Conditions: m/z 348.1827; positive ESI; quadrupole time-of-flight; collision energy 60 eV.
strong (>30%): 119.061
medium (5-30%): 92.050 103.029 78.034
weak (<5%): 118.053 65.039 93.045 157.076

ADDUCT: [M+H]+
PRECURSOR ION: C20H22N5O+
FRAGMENTS: 119.061 C7H7N2+; 118.053 C7H6N2+; 103.029 C6H3N2+; 92.050 C6H6N+; 78.034 C5H4N+; 65.039 C5H5+
FORMULA: C20H21N5O
SMILES: c1cccc(-n2ccnc2C2OCCC2NCc2cc(C#N)n(C)c2)c1
NAME: 1-methyl-4-({[(2S,3S)-2-(1-phenyl-1H-imidazol-2-yl)oxolan-3-yl]amino}methyl)-1H-pyrrole-2-carbonitrile
